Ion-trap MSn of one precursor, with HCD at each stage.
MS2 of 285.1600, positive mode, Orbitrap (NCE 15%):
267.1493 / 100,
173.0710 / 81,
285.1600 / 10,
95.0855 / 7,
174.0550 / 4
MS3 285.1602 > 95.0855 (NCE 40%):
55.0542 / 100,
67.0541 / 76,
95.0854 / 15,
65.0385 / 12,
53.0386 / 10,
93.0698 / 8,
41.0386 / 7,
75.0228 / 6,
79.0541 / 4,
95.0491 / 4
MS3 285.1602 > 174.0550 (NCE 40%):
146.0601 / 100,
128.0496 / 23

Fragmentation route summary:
C17H21N2O2+ -(C10H10N2O2)-> C7H11+
- Which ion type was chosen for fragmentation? [M+H]+
- Empirical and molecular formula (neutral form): C17H20N2O2
- Give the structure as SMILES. O=C(NCC1(O)CCCCC1)c1ccc2ccccc2n1
